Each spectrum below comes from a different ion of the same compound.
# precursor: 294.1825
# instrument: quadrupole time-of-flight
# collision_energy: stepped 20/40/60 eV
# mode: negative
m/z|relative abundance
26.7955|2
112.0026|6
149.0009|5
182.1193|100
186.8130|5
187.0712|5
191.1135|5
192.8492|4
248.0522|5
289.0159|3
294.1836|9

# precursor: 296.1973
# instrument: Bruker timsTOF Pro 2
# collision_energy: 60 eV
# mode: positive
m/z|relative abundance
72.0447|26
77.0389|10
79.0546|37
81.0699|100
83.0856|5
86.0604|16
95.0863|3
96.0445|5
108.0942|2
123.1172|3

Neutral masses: 295.1898 from 294.1825 as [M-H]-; 295.1900 from 296.1973 as [M+H]+.
1. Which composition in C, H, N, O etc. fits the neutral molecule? C15H25N3O3
2. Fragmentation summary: from the [M+H]+ precursor, 96.0445 C5H6NO+, 86.0604 C4H8NO+, 81.0699 C6H9+, 79.0546 C6H7+, 72.0447 C3H6NO+
3. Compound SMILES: Cc1noc(C)c1NC(=O)NC(C)(CO)C1CCCCC1
